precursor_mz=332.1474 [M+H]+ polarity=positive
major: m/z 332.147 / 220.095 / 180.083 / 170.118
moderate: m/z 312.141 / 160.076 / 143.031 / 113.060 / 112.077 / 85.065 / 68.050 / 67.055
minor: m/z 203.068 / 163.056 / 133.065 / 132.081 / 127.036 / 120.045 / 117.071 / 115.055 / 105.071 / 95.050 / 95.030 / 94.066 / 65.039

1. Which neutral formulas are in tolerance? C16H20F3NO3 (+1.8 ppm), C13H27ClFNO3S (+5.1 ppm), C13H21N3O7 (+6.6 ppm), C16H26ClNO2S (+8.6 ppm); 49 CHNOPSFCl formulas within 10 ppm
2. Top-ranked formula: C16H20F3NO3
3. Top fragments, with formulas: 220.095 C10H13F3NO+; 170.118 C9H16NO2+; 85.065 C5H9O+
4. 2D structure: CC(COc1ccccc1C(F)(F)F)NC(=O)C1CCOCC1
5. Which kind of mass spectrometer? Bruker timsTOF Pro 2
6. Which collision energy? 20/40/60 eV combined
7. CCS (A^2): 169.8
